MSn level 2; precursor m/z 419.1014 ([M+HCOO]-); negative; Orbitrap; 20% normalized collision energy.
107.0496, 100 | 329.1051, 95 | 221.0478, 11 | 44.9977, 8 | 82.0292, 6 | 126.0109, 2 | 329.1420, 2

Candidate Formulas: C19H19ClN2O4 (-0.4 ppm), C10H21ClFN6O4P (-0.7 ppm), C21H10N8 (+0.9 ppm), C16H20ClFN2O5 (-3.4 ppm), C13H23FO9S (-4.0 ppm); 67 CHNOPSFCl formulas within 5 ppm
Formula: C19H19ClN2O4
Precursor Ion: C20H20ClN2O6-
Fragments: 329.1051 C18H18ClN2O2-, 221.0478 C11H10ClN2O-, 107.0496 C7H7O-, 82.0292 C4H4NO-, 44.9977 CHO2-
Smiles: Cc1ccccc1OCC(=O)NCC1CN(c2cccc(Cl)c2)C(=O)O1
